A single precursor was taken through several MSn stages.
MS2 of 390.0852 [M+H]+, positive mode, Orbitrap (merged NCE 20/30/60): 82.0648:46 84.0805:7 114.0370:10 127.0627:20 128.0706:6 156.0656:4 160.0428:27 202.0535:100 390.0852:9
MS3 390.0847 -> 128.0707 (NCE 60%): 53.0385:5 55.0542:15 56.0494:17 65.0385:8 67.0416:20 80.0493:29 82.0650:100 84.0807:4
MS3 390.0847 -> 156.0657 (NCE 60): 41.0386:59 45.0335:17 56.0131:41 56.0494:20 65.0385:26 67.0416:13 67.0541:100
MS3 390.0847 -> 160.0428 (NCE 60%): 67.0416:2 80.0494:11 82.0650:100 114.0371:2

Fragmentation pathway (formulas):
C14H15F3N5O3S+ -(C8H5F3N4OS)-> C6H10NO2+
C14H15F3N5O3S+ -(C7H5F3N4S)-> C7H10NO3+
Which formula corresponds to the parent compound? C14H14F3N5O3S. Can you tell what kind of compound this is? Organoheterocyclic compounds > Triazolopyridazines. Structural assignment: O=C(O)C1CCN(C(=O)CSc2ccc3nnc(C(F)(F)F)n3n2)CC1.
